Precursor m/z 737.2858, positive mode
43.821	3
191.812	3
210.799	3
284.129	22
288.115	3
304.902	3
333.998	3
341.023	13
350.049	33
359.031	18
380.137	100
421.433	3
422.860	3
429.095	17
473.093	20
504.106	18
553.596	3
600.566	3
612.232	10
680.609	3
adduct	[2M+Na]+
formula	C16H21F2N3O4
groups	amide; carbamate; pyridine; piperidine
smiles	CNC(=O)OCC1CCCCN1C(=O)c1cccc(OCC(F)F)n1
name	{1-[6-(2,2-difluoroethoxy)pyridine-2-carbonyl]piperidin-2-yl}methyl N-methylcarbamate
instrument	Bruker timsTOF Pro 2
collision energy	40 eV
ccs	247.8
